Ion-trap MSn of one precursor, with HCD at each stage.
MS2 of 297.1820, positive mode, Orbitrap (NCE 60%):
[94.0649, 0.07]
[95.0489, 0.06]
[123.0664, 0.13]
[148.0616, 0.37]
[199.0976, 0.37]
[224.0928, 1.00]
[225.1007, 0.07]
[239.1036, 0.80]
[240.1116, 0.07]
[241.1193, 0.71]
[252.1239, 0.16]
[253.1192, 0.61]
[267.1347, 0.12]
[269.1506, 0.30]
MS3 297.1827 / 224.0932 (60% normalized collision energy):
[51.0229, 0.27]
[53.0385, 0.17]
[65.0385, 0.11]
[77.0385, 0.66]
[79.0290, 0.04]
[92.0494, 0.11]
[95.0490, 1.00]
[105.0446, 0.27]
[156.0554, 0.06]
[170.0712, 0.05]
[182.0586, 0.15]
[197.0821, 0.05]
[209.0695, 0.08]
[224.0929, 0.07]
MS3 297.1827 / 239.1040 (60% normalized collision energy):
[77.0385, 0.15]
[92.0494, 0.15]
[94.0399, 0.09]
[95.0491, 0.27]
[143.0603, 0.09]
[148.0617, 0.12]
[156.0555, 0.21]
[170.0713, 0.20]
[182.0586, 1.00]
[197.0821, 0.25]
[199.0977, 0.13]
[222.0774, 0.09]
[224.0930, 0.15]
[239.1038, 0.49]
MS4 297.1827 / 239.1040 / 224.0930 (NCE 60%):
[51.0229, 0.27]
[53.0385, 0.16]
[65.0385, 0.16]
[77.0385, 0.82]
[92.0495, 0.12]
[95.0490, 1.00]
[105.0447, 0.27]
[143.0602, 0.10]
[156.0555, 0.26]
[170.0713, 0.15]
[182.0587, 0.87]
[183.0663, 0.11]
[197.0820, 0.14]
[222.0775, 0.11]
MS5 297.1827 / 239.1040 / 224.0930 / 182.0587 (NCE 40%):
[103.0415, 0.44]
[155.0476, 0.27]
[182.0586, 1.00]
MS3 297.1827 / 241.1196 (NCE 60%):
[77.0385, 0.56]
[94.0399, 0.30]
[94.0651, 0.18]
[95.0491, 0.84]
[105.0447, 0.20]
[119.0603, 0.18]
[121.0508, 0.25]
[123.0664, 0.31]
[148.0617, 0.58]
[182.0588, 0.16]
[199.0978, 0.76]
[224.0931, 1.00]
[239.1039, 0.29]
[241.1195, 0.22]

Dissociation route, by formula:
C16H21N6+, minus C4H11N gives C12H10N5+
C16H21N6+, minus C4H10 gives C12H11N6+, minus HN gives C12H10N5+, minus C2H4N gives C10H6N4+
C16H21N6+, minus C4H8 gives C12H13N6+
Adduct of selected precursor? [M+H]+
MolecularFormula: C16H20N6
Which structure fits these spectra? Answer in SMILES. CCN(CC)c1nc(Nc2ccccc2)c2cnn(C)c2n1
